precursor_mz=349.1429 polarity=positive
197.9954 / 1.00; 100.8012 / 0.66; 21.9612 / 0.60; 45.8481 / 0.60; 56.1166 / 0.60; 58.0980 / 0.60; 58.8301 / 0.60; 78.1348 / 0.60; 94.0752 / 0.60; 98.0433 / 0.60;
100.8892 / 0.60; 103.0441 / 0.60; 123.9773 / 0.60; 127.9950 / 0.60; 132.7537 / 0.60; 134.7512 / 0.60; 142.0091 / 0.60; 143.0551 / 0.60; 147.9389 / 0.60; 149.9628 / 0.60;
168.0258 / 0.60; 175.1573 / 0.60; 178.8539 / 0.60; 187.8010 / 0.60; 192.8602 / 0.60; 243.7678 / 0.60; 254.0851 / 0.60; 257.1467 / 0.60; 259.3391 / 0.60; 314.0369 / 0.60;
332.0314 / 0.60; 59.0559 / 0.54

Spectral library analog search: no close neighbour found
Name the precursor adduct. [M+H]+
Provide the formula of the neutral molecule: C17H21ClN4O2
Resolved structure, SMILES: CCc1onc(C)c1NC(=O)N1CCN(c2ccccc2Cl)CC1
Which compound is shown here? 4-(2-chlorophenyl)-N-(5-ethyl-3-methyl-1,2-oxazol-4-yl)piperazine-1-carboxamide
Which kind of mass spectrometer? Bruker timsTOF Pro 2
Collision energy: 40 eV
CCS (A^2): 280.8
